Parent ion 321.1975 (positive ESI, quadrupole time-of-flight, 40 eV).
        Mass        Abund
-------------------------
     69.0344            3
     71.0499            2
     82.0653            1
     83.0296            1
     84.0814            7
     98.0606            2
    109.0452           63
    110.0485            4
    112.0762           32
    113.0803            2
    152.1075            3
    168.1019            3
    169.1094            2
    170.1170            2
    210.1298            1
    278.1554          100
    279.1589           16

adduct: [M+H]+
candidate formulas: C18H25FN2O2 (+0.7 ppm), C21H24N2O (+4.2 ppm), C16H30FO3P (-4.5 ppm), C18H28N2OS (-6.3 ppm), C14H21FN8 (+9.1 ppm); 18 CHNOPSFCl formulas within 10 ppm
formula: C18H25FN2O2
fragments: 278.1554 C16H21FNO2+, 112.0762 C6H10NO+, 109.0452 C7H6F+
smiles: C1CC(C(=O)N2CCC(OCc3ccc(F)cc3)CC2)C(C)N1
